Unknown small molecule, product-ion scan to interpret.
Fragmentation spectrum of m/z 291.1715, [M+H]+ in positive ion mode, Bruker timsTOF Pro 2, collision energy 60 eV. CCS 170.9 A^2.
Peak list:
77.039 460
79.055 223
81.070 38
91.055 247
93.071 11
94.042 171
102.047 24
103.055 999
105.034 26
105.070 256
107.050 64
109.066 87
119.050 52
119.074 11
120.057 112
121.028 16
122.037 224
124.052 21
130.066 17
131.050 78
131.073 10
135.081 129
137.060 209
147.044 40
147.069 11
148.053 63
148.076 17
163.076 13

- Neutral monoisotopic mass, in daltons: 290.1630
- State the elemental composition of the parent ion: C16H23N2O3+
- Can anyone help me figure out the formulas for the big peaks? 137.060 C8H9O2+; 122.037 C7H6O2+; 105.070 C8H9+; 103.055 C8H7+; 94.042 C6H6O+; 91.055 C7H7+; 79.055 C6H7+; 77.039 C6H5+
- What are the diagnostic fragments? 91.055 = benzyl/tropylium; 77.039 = phenyl
- Predicted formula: C16H22N2O3
- Functional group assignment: methoxy; urea; benzene ring
- Output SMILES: N(C(=O)NC1COc2c(cccc2OC)C1)C1CCCC1
